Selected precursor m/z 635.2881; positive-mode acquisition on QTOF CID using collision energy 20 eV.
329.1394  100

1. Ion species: [2M+Na]+
2. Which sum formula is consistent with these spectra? C15H19FN4O2
